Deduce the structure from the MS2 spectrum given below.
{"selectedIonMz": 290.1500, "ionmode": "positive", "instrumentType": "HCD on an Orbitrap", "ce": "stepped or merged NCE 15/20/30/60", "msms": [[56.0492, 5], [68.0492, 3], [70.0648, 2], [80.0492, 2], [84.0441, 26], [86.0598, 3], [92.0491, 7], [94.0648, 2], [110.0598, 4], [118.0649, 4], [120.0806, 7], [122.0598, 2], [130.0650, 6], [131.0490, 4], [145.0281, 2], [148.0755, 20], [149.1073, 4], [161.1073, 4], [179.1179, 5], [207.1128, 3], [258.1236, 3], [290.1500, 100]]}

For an [M+H]+ ion, the uncharged species has mass 290.1500 - 1.0073 = 289.1427 Da.
Note: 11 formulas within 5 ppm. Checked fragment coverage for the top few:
C15H19N3O3 +0.3 ppm, 100%
C10H20ClN7O +3.2 ppm, 63%
C12H20FN3O4 -3.7 ppm, 61%
C9H20N7O2P +3.9 ppm, 87%
Formula C15H19N3O3 matches the most product ion signal (+0.3 ppm, 8 rings plus double bonds).
Diagnostic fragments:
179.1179 C10H15N2O+, loss of C5H5NO2
148.0755 C9H10NO+, loss of C6H10N2O2
130.0650 C9H8N+, loss of C6H12N2O3
120.0806 C8H10N+, loss of C7H10N2O3
92.0491 C6H6N+, loss of C9H14N2O3
84.0441 C4H6NO+, loss of C11H14N2O2
56.0492 C3H6N+, loss of C12H14N2O3
Give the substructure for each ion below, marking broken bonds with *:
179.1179 *N(C)C1CCOC1c1cccnc1
148.0755 *C1CCOC1c1cccnc1
92.0491 *C(*)c1cccnc1
84.0441 *C1CCC(=O)N1
Solution: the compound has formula C15H19N3O3 and SMILES C1(N(C)C(=O)C2CCC(=O)N2)CCOC1c1cccnc1.
